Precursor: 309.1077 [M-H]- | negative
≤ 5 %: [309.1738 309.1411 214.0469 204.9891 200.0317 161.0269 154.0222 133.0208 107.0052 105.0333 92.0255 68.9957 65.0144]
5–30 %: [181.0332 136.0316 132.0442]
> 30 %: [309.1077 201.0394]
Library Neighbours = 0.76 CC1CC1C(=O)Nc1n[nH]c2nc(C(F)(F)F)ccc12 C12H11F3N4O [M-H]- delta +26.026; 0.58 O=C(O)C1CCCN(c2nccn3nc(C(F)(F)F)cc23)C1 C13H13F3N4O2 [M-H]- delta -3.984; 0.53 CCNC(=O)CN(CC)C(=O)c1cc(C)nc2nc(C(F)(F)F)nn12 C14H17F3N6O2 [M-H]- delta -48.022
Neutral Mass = 310.1154
Formula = C13H13F3N6
Groups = pyrazole, trifluoromethyl
Smiles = Cn1cc(CCNc2nccn3nc(C(F)(F)F)cc23)cn1
Instrument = Orbitrap ID-X, MSn scans merged into one pseudo-MS2
Collision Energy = NCE 20/40/45/60 merged
